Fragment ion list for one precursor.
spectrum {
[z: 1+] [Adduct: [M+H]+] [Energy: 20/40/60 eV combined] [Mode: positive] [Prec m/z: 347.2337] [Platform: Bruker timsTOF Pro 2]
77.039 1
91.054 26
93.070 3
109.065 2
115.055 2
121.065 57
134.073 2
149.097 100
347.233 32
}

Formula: C20H30N2O3
Smiles: COc1ccccc1C(C)(C)C(=O)N1CCN(C2CCCC2O)CC1
Name: 1-[4-(2-hydroxycyclopentyl)piperazin-1-yl]-2-(2-methoxyphenyl)-2-methylpropan-1-one
